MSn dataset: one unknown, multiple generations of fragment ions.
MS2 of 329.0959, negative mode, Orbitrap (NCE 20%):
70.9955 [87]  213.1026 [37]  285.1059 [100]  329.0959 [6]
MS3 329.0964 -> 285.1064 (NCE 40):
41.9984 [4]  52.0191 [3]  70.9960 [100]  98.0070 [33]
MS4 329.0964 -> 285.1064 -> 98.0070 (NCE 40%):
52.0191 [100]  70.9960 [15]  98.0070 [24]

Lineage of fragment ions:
C17H17N2O3S- -(CO2)-> C16H17N2OS- -(C12H13NO)-> C4H4NS-
What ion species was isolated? [M-H]-. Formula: C17H18N2O3S. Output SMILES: Cc1nc(CNC(=O)C2CCCc3ccccc32)sc1C(=O)O.
